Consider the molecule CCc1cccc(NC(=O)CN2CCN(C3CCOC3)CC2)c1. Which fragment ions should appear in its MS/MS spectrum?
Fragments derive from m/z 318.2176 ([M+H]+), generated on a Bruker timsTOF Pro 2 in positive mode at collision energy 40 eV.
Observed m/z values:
70.065[0.157]
97.077[0.146]
98.084[1.000]
101.108[0.078]
108.081[0.048]
113.108[0.095]
126.092[0.209]
141.103[0.153]
154.111[0.059]
169.134[0.763]
Ion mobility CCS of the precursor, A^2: 182.0
